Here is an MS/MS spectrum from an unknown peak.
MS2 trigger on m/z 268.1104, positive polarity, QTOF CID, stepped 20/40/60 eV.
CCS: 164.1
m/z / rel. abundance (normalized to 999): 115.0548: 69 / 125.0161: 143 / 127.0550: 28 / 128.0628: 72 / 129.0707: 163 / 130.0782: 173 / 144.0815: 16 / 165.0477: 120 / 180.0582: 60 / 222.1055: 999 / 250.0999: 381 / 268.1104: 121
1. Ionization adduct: [M+H]+
2. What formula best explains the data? C14H18ClNO2
3. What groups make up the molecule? amide; alcohol; benzene ring; pyrrolidine; aryl chloride
4. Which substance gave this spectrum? 1-[3-(4-chlorophenyl)pyrrolidin-1-yl]-2-hydroxy-2-methylpropan-1-one
5. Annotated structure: CC(C)(O)C(=O)N1CCC(c2ccc(Cl)cc2)C1
